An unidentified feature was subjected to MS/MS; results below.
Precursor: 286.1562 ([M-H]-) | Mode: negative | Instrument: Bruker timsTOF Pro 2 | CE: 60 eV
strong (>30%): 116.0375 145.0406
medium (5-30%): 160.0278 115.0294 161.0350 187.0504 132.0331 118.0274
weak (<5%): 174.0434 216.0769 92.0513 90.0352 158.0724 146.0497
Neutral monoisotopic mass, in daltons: 287.1634. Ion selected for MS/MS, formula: C16H20N3O2-. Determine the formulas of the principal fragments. 145.0406 C8H5N2O-; 116.0375 C7H4N2-; 115.0294 C7H3N2-. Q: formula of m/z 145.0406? C8H5N2O-. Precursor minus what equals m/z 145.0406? C8H15NO. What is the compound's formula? C16H21N3O2. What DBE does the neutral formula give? 8. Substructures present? alcohol; aniline nitrogen; benzene ring; pyrimidine. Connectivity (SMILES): CC(CNc1nc2ccccc2c(=O)n1CCO)C1CC1.
